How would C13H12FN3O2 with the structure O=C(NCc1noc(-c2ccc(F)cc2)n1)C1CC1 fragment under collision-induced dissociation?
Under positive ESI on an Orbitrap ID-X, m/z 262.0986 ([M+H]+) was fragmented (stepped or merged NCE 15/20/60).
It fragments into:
69.033 100 C4H5O+
194.072 31 C9H9FN3O+
262.099 20 C13H13FN3O2+
41.038 13 C3H5+
123.024 13
122.071 6 C6H8N3+
244.088 6 C13H11FN3O+
176.062 5 C9H7FN3+
98.060 3 C5H8NO+
